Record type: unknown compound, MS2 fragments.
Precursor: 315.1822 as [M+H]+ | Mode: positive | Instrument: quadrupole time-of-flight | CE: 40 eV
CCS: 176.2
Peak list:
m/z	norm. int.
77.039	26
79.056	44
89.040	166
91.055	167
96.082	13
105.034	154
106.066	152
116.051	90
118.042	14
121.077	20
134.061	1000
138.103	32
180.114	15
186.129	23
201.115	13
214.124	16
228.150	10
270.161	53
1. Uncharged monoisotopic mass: 314.1743
2. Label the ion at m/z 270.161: C16H20N3O+
3. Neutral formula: C17H22N4O2
4. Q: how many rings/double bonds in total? 9
5. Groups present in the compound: amide; primary amine; benzene ring; piperidine
6. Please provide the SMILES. Cc1nc(CC2CCCN(C(=O)c3ccc(CN)cc3)C2)no1
